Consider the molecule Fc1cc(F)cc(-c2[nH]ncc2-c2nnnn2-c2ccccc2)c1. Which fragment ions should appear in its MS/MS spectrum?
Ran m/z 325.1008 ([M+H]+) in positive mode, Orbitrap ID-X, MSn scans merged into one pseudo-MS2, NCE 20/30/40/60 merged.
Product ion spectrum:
#m/z,rel. int.,assignment
77.038,0.34,C6H5+
95.049,0.31,
131.060,0.20,
158.071,0.23,
249.082,0.20,
282.084,1.00,
297.095,0.69,
325.101,0.31,C16H11F2N6+
